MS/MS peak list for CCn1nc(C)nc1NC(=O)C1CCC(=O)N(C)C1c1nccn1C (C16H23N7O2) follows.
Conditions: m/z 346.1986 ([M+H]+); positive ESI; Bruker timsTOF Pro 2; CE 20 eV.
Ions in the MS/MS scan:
strong (>30%): 153.078 [C6H9N4O+] 194.130 [C10H16N3O+] 220.109 [C11H14N3O2+] 315.157 [C15H19N6O2+] 346.199 [C16H24N7O2+]
medium (5-30%): 124.088 [C6H10N3+] 163.087 [C9H11N2O+] 189.066 [C10H9N2O2+] 264.146 [C12H18N5O2+]
weak (<5%): 223.120 [C10H15N4O2+] 233.103 [C11H13N4O2+]
